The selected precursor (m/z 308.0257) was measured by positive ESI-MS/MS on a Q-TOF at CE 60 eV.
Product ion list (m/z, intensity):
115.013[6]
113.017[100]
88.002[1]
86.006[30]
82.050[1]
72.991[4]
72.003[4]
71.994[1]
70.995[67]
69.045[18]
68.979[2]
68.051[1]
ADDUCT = [M+H]+
FORMULA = C13H10ClN3O2S
SMILES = CC(=O)Nc1nc(COc2ccc(C#N)c(Cl)c2)cs1
